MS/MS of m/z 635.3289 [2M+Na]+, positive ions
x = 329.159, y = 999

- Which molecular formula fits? C15H22N4O3
- Composition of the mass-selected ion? C30H44N8NaO6+
- Fragmentation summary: 329.159 C15H22N4NaO3+
- Which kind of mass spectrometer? Bruker timsTOF Pro 2
- Collision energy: 40 eV
- CCS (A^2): 249.0
